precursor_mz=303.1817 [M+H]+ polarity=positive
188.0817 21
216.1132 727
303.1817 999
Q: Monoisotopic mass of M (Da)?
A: 302.1743
Q: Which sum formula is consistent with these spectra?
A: C16H22N4O2
Q: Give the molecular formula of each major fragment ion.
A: 216.1132 C12H14N3O+
Q: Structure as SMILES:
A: Cc1ccn2cc(C(=O)NCCCN3CCOCC3)nc2c1
Q: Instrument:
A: Orbitrap ID-X
Q: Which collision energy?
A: NCE 20%
